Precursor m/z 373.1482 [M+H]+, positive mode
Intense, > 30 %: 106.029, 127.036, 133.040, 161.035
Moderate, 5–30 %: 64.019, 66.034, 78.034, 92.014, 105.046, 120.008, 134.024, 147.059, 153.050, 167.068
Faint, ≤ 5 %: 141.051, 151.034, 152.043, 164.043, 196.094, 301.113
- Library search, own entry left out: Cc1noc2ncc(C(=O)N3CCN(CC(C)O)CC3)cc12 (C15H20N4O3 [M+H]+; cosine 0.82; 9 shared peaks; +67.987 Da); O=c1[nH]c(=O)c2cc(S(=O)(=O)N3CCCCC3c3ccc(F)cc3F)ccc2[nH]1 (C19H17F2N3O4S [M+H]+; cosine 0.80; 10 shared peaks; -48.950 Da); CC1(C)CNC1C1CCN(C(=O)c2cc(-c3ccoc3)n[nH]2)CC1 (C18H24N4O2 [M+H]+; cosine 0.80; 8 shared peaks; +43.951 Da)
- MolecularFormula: C19H18F2N4O2
- Identify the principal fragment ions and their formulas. 161.035 C8H5N2O2+; 127.036 C7H5F2+; 106.029 C6H4NO+
- Interpret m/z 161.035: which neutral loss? C11H14F2N2
- Please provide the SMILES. Cc1noc2ncc(C(=O)NC3CNCCC3c3ccc(F)c(F)c3)cc12
- What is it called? rac-N-[(3R,4S)-4-(3,4-difluorophenyl)piperidin-3-yl]-3-methyl-[1,2]oxazolo[5,4-b]pyridine-5-carboxamide
- Instrument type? Bruker timsTOF Pro 2
- Collision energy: 60 eV
- CCS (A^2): 189.3
